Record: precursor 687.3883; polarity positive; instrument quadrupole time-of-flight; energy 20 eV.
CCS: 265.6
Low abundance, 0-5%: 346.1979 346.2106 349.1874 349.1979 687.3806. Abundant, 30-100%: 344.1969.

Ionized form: [2M+H]+. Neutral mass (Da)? 343.1896. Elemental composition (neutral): C19H25N3O3. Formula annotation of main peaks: 344.1969 C19H26N3O3+.
